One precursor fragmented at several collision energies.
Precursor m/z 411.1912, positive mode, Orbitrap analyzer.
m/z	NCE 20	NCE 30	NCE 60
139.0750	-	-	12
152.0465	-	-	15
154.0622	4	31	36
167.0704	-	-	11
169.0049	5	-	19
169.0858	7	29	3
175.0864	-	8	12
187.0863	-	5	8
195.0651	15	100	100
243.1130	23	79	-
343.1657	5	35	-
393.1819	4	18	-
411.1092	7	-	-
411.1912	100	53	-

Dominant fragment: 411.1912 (C23H27N2O5+) at low energy, 195.0651 (C10H11O4+) at high energy.
adduct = [M+H]+
fragments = 393.1819 C23H25N2O4+; 343.1657 C19H23N2O4+; 243.1130 C14H15N2O2+; 195.0651 C10H11O4+; 175.0864 C10H11N2O+; 169.0858 C9H13O3+; 167.0704 C9H11O3+; 154.0622 C8H10O3+
formula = C23H26N2O5
smiles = COc1cc(C(=O)Nc2ccc3c(c2)N(C(=O)C2CC2)CCC3)cc(OC)c1OC
